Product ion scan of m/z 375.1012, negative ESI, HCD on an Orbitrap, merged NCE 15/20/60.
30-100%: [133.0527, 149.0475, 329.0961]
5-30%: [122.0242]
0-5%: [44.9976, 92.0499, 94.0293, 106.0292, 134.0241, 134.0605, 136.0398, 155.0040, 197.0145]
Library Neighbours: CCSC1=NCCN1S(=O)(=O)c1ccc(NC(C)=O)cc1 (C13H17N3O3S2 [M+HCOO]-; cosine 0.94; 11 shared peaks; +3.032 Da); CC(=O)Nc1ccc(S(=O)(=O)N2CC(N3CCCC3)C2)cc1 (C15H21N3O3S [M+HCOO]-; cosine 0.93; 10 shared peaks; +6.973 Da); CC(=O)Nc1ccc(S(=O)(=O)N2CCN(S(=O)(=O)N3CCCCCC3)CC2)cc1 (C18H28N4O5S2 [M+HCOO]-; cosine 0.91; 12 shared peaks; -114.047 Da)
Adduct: [M+HCOO]-
Candidate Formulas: C12H25Cl2N2O2P (-0.2 ppm), C11H21Cl2FN4O2 (+1.3 ppm), C17H18N2O3S (-2.5 ppm), C9H17ClF2N6O3 (+3.4 ppm), C17H15FN2O4 (+4.3 ppm); 40 CHNOPSFCl formulas within 5 ppm
Formula: C17H18N2O3S
Fragments: 329.0961 C17H17N2O3S-, 197.0145 C8H7NO3S-, 133.0527 C8H7NO-
Neutral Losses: CH2O2 (formic acid from the adduct) to 329.0961
Smiles: CC(=O)Nc1ccc(S(=O)(=O)N2CCc3ccccc3C2)cc1
